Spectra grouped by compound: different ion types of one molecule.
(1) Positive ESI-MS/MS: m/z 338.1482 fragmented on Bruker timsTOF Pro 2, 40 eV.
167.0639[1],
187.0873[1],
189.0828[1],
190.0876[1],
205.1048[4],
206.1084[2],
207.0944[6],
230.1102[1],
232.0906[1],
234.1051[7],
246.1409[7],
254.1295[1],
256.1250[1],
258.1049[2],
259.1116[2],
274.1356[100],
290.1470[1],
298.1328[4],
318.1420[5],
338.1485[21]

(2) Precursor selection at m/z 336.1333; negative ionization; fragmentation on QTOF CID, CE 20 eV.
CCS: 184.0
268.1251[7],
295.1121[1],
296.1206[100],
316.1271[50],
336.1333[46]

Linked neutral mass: 337.1409 from 338.1482 as [M+H]+; 337.1406 from 336.1333 as [M-H]-
{"formula": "C17H18F3N3O", "fragments": "from the [M+H]+ precursor, 318.1420 C17H18F2N3O+, 298.1328 C17H17FN3O+, 274.1356 C15H17FN3O+, 234.1051 C12H13FN3O+", "smiles": "Cc1cc(C)n(-c2ccc(NC(=O)C3(C)CC(F)(F)C3)cc2F)n1"}
